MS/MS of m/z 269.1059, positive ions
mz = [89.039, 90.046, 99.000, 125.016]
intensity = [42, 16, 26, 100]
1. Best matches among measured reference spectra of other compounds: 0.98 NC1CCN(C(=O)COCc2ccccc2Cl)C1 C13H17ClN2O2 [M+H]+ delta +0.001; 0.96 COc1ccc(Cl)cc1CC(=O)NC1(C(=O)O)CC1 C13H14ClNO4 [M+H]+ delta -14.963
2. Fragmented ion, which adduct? [M+H]+
3. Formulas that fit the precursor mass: C13H17ClN2O2 (+2.9 ppm), C11H22ClO3P (-3.3 ppm), C9H10F2N8 (-3.8 ppm), C9H15F3N4S (+6.2 ppm); 24 CHNOPSFCl formulas within 10 ppm
4. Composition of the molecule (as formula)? C13H17ClN2O2
5. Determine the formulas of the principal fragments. 125.016 C7H6Cl+; 90.046 C7H6+; 89.039 C7H5+
6. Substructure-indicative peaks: 125.016 = chlorobenzyl
7. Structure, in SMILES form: O=C(COCc1ccccc1Cl)N1CCNCC1
8. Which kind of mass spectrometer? Bruker timsTOF Pro 2
9. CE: 60 eV
10. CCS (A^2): 158.1
